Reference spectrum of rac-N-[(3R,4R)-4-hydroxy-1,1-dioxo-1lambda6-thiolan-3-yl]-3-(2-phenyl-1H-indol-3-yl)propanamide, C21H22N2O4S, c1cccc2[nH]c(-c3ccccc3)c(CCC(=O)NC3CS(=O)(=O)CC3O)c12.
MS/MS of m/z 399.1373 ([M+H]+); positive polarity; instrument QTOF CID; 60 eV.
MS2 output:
mass;intensity [%];ion
128.050;3;C9H6N+
178.078;36;
179.086;66;
191.073;4;
204.082;15;C15H10N+
205.088;22;
206.097;100;C15H12N+
CCS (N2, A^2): 183.7
